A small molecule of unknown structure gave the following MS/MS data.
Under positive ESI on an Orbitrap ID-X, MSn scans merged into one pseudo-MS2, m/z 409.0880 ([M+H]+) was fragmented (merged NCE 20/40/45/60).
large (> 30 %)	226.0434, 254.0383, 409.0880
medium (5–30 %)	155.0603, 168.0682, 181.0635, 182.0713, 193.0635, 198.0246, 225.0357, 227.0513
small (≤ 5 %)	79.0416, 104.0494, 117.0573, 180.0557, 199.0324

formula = C21H17ClN4OS
smiles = Nc1c(C(=O)NCCc2ccc(Cl)cc2)sc2nc(-c3ccncc3)ccc12
